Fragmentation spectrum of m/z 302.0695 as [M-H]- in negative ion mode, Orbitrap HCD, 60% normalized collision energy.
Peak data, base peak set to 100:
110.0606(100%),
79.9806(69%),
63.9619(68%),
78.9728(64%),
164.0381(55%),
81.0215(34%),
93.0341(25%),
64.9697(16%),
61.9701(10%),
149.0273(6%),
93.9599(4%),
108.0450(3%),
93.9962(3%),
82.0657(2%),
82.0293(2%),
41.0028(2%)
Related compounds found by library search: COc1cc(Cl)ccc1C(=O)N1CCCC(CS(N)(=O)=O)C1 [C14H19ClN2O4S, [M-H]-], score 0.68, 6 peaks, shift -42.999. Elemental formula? C12H17NO6S. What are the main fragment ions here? 110.0606 C6H8NO-; 79.9806 H2NO2S-; 63.9619 O2S-. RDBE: 5. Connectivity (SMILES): Cc1oc(CNS(=O)(=O)CC2CCCO2)cc1C(=O)O.
